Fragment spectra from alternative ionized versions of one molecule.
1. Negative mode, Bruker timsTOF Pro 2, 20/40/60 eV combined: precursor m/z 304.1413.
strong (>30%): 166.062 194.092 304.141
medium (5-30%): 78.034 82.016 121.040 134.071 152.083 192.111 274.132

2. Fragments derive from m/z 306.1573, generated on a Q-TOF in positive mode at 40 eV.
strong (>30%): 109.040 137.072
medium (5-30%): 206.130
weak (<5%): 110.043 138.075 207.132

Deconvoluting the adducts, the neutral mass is 305.1486 from 304.1413 as [M-H]-; 305.1500 from 306.1573 as [M+H]+.
1. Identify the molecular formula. C14H19N5O3
2. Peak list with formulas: from the [M-H]- precursor, 194.092 C9H12N3O2-; 166.062 C7H8N3O2-; 152.083 C7H10N3O-; 121.040 C6H5N2O-; 78.034 C5H4N-
3. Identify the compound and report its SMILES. CCn1cc(C(=O)NC2COCC2Oc2cn[nH]c2)c(C)n1
4. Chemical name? 1-ethyl-3-methyl-N-[(3S,4S)-4-(1H-pyrazol-4-yloxy)oxolan-3-yl]-1H-pyrazole-4-carboxamide
